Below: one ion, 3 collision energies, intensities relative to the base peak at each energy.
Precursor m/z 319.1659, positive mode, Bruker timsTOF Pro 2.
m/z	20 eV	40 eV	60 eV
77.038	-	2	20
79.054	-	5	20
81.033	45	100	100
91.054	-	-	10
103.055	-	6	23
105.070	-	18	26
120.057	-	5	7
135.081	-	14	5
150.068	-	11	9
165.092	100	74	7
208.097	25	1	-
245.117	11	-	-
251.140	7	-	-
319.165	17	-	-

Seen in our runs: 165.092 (C10H13O2+) tops the low-energy scan, 81.033 (C5H5O+) tops the high-energy scan.
- Ionization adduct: [M+H]+
- Peak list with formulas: 208.097 C11H14NO3+, 165.092 C10H13O2+, 150.068 C9H10O2+, 135.081 C9H11O+, 105.070 C8H9+, 103.055 C8H7+, 91.054 C7H7+, 81.033 C5H5O+
- Which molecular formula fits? C17H22N2O4
- Inferred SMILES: COc1ccc(CCNC(=O)N(C)Cc2ccco2)c(OC)c1
- Proposed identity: 1-[2-(2,4-dimethoxyphenyl)ethyl]-3-[(furan-2-yl)methyl]-3-methylurea
